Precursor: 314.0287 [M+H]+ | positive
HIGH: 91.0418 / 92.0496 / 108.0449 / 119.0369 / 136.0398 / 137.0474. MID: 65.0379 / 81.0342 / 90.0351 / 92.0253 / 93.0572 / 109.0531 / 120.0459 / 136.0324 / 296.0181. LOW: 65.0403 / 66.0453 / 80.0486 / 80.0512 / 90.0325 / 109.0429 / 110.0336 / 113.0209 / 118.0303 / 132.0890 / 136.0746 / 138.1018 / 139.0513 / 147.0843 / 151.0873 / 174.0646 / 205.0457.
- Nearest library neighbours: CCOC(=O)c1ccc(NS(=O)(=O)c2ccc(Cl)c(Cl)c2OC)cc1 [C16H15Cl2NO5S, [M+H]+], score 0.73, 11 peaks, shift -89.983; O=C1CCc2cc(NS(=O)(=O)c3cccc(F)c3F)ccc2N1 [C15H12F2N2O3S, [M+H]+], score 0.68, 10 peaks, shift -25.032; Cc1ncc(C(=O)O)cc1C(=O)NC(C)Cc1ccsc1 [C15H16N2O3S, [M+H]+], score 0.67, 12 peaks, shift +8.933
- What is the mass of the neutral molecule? 313.0220
- Determine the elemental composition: C13H9F2NO4S
- Functional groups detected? carboxylic acid, aniline nitrogen, sulfonamide, benzene ring, aryl fluoride
- Substance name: 4-(3,5-difluorobenzenesulfonamido)benzoic acid
- What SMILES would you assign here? O=C(O)c1ccc(NS(=O)(=O)c2cc(F)cc(F)c2)cc1
- Which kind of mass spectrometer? Bruker timsTOF Pro 2
- CE: 40 eV
- CCS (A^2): 172.9
